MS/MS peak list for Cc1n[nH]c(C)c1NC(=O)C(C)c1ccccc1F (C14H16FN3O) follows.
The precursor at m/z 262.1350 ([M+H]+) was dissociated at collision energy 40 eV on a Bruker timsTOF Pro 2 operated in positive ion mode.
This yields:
above 30% of base peak: 103.0546 [C8H7+] 123.0609 [C8H8F+]. 5-30%: 77.0393 95.0608 [C5H7N2+]. below 5%: 112.0873 [C5H10N3+].
